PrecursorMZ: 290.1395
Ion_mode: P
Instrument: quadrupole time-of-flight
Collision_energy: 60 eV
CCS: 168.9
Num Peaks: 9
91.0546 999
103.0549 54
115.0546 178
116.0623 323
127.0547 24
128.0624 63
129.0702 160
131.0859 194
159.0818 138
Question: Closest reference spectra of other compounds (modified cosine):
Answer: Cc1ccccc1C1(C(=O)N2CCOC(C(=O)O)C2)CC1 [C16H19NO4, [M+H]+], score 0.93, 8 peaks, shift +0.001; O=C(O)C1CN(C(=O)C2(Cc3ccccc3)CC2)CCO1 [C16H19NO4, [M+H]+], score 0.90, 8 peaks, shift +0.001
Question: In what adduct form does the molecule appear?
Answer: [M+H]+
Question: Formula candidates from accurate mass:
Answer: C7H21FN5O4P (+2.4 ppm), C16H19NO4 (+2.8 ppm), C9H16FN7O3 (+8.2 ppm), C13H23NO4S (-8.8 ppm); 23 CHNOPSFCl formulas within 10 ppm
Question: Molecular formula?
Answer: C16H19NO4
Question: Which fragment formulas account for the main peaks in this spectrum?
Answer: 159.0818 C11H11O+; 131.0859 C10H11+; 129.0702 C10H9+; 128.0624 C10H8+; 116.0623 C9H8+; 115.0546 C9H7+; 103.0549 C8H7+; 91.0546 C7H7+
Question: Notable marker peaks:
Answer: 91.0546 = benzyl/tropylium
Question: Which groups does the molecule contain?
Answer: carboxylic acid; amide; benzene ring; morpholine
Question: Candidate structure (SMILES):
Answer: O=C(O)C1COCCN1C(=O)c1ccc2c(c1)CCCC2
